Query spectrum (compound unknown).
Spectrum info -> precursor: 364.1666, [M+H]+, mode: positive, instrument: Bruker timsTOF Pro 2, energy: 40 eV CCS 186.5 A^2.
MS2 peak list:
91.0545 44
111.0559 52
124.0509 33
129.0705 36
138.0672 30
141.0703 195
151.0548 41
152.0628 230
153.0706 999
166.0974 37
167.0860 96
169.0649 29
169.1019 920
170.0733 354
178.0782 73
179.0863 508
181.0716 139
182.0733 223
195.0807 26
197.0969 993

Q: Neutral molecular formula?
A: C21H21N3O3
Q: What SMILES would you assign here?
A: c1(-c2ccccc2)ccc(OC(C)C(=O)NCc2nc(C3CC3)no2)cc1
